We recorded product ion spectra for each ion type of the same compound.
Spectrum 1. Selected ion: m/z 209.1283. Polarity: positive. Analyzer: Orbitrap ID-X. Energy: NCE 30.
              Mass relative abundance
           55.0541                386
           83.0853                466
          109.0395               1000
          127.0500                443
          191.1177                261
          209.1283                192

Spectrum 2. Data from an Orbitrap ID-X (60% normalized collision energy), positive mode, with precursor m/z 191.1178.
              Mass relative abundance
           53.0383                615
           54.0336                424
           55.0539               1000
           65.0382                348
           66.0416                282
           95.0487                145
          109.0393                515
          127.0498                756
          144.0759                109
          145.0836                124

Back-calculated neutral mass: 208.1210 from 209.1283 as [M+H]+, 208.1211 from 191.1178 as [M+H-H2O]+.
What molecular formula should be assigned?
C11H16N2O2
Which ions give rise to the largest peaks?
from the [M+H]+ precursor, 191.1177 C11H15N2O+; 127.0500 C5H7N2O2+; 109.0395 C5H5N2O+; 83.0853 C6H11+; 55.0541 C4H7+
Output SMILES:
Cc1cc(C(=O)O)nn1C1CCCCC1
Identify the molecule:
1-cyclohexyl-5-methyl-1H-pyrazole-3-carboxylic acid
